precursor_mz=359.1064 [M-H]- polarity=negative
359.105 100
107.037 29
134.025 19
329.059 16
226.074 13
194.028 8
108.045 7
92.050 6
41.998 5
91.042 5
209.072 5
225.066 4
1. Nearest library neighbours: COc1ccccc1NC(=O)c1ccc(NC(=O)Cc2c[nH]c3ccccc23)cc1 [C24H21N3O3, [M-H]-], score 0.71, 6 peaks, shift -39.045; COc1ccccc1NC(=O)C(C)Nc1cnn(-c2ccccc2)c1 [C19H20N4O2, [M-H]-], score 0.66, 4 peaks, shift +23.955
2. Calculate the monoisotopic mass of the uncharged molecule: 360.1144
3. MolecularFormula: C18H20N2O4S
4. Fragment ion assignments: 329.059 C16H13N2O4S-; 134.025 C7H4NO2-; 107.037 C6H5NO-
5. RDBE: 10
6. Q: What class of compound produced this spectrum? Benzene and substituted derivatives / Anilides
7. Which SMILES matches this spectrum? CCOc1ccccc1NC(=O)c1ccccc1NS(=O)(=O)C1CC1
8. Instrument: Orbitrap ID-X, MSn scans merged into one pseudo-MS2
9. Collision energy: stepped or merged NCE 20/40/45/60
